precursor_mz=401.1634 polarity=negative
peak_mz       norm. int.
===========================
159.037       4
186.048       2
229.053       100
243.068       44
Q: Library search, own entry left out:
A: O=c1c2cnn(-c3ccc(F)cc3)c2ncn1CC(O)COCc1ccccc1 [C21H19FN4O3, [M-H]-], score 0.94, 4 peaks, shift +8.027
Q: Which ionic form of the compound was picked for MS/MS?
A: [M+HCOO]-
Q: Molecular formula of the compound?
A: C19H21FN4O2
Q: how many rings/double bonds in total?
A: 11
Q: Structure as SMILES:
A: CC1CCC(O)(Cn2cnc3c(cnn3-c3ccc(F)cc3)c2=O)CC1
Q: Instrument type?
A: Bruker timsTOF Pro 2
Q: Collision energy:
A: 40 eV
Q: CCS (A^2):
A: 199.3
